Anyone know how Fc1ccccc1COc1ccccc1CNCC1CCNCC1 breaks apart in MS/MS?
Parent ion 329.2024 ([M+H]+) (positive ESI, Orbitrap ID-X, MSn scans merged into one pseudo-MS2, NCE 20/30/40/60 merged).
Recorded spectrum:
98.0962(100) C6H12N+;
109.0445(97) C7H6F+;
83.0290(24);
215.0866(23) C14H12FO+;
329.2024(19) C20H26FN2O+;
57.0134(12);
63.0228(5) C5H3+;
69.0697(5) C5H9+
